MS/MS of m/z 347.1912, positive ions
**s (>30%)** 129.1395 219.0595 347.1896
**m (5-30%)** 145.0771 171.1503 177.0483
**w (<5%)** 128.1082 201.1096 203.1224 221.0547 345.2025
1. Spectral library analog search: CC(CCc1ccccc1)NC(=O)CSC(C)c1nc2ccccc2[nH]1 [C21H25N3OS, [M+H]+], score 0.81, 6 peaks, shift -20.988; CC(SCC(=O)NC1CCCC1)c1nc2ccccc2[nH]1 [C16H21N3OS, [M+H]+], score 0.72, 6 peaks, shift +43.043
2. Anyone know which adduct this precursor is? [M+H]+
3. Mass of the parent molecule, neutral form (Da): 346.1827
4. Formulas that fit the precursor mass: C16H31N2O2PS (-1.3 ppm), C13H29F2N2O4P (+1.8 ppm), C19H32Cl2O (+2.6 ppm), C18H26N4OS (+3.4 ppm), C12H26ClF3N6 (-5.9 ppm); 38 CHNOPSFCl formulas within 10 ppm
5. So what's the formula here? C18H26N4OS
6. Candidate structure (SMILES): CCN1CCCN(C(=O)CSC(C)c2nc3ccccc3[nH]2)CC1
7. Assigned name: 2-{[1-(1H-1,3-benzodiazol-2-yl)ethyl]sulfanyl}-1-(4-ethyl-1,4-diazepan-1-yl)ethan-1-one
8. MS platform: Bruker timsTOF Pro 2
9. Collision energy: 20 eV
10. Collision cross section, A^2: 178.7
